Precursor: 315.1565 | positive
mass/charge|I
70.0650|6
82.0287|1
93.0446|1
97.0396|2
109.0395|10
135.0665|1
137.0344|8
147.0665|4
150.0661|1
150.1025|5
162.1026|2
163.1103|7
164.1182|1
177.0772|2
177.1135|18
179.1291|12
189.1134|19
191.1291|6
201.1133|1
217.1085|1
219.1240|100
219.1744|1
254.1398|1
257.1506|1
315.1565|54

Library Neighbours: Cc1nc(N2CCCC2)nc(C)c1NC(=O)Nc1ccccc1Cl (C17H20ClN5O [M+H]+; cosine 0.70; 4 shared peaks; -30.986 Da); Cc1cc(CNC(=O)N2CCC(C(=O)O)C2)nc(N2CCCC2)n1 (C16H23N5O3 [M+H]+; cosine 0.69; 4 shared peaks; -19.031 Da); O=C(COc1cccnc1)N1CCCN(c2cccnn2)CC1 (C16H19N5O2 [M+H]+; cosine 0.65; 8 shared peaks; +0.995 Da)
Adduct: [M+H]+
Formula: C15H18N6O2
Smiles: O=C(COc1ncccn1)NCc1nccc(N2CCCC2)n1
Instrument: Orbitrap ID-X
Collision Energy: NCE 20/30/60 merged
